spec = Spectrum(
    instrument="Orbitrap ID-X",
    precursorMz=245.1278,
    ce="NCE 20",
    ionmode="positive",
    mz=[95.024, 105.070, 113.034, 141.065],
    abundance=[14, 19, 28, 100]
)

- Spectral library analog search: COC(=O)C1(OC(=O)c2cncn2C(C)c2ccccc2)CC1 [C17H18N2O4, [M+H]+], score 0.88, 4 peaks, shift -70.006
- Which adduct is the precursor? [M+H]+
- Formula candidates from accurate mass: C11H20ClF3 (-0.2 ppm), C9H16F4N2O (+2.7 ppm), C14H16N2O2 (-2.7 ppm), C7H13FN8O (+3.6 ppm), C6H18ClFN6O (-3.9 ppm); 6 CHNOPSFCl formulas within 5 ppm
- From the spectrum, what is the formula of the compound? C14H16N2O2
- Compound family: Organoheterocyclic compounds > Azoles > Imidazoles
- Identify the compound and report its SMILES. CCOC(=O)c1cncn1C(C)c1ccccc1
- Any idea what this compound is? Etomidate
